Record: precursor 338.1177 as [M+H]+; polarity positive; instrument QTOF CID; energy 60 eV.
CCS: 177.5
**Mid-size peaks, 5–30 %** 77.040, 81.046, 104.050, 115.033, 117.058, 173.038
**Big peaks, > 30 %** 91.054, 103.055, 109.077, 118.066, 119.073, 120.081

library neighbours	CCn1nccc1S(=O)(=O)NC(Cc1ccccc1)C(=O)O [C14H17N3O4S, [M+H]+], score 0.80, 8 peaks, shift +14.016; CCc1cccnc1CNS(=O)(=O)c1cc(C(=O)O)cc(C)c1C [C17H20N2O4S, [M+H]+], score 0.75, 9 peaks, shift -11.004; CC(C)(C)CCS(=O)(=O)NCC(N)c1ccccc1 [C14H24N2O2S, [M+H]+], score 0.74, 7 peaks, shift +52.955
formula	C15H19N3O4S
fragments	119.073 C8H9N+; 118.066 C8H8N+; 109.077 C6H9N2+
diagnostic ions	120.081 = phenylalanine immonium; 91.054 = benzyl/tropylium; 77.040 = phenyl
smiles	CCn1cc(S(=O)(=O)NC(Cc2ccccc2)C(=O)O)nc1C
name	(2R)-2-(1-ethyl-2-methyl-1H-imidazole-4-sulfonamido)-3-phenylpropanoic acid
